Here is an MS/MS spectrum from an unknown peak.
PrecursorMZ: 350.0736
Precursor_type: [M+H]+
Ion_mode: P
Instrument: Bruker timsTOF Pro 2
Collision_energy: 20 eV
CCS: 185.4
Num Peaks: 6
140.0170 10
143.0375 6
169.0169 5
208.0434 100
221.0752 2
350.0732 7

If [M+H]+ is correct, the neutral compound is 350.0736 - 1.0073 = 349.0663 Da.
Taking C16H16ClN3O2S from the 105 candidates at 10 ppm (+3.3 ppm error, RDBE 10).
Observed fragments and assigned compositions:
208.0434 C10H10NO2S+, loss of C6H7ClN2
169.0169 C7H6ClN2O+, loss of C9H11NOS
143.0375 C6H8ClN2+, loss of C10H9NO2S
140.0170 C6H6NOS+, loss of C10H11ClN2O
Match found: C16H16ClN3O2S / Cc1cc(NC(=O)C2CC2)sc1C(=O)N(C)c1ccc(Cl)cn1
